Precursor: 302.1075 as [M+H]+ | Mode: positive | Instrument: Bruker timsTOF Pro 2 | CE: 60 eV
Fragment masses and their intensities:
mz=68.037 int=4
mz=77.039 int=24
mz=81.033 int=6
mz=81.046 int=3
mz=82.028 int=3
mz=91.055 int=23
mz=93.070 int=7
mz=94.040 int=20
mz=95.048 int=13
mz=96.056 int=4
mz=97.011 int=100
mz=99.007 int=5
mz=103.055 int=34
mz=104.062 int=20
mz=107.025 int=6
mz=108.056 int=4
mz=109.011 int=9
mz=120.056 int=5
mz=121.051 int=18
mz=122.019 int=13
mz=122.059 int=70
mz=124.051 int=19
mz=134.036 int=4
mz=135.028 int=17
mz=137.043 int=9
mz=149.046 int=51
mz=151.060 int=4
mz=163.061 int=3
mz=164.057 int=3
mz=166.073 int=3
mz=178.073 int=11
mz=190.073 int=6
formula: C14H15N5OS
smiles: C1CC(c2cccs2)N(c2nc3c(cnn3C)c(=O)[nH]2)C1
